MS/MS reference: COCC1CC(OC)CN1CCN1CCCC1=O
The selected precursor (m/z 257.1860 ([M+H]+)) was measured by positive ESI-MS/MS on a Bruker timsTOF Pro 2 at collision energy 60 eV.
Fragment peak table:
69.034	10
82.065	7
84.081	26
94.065	3
112.076	100
CCS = 154.6
